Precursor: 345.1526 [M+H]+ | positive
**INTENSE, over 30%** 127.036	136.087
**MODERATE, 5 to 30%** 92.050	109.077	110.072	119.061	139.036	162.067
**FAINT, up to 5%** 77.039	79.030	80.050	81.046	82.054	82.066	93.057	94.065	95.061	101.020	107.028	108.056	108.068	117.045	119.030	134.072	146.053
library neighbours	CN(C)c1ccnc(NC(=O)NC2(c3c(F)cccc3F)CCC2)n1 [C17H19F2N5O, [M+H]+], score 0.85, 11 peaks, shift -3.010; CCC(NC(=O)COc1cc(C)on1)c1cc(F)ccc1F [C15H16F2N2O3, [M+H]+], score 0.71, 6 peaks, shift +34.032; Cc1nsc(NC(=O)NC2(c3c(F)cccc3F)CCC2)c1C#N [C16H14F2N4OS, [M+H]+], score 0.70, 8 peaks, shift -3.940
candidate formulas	C18H18F2N4O (+1.3 ppm), C11H25ClN4O6 (-2.7 ppm), C15H25ClN4OS (+4.5 ppm), C17H22F2O5 (+5.2 ppm), C16H28Cl2F2O (-9.3 ppm); 67 CHNOPSFCl formulas within 10 ppm
formula	C18H18F2N4O
smiles	O=C(Nc1ccc(C2CC2)nn1)NC1(c2c(F)cccc2F)CCC1
name	1-(6-cyclopropylpyridazin-3-yl)-3-[1-(2,6-difluorophenyl)cyclobutyl]urea
instrument	Bruker timsTOF Pro 2
collision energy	60 eV
ccs	179.2
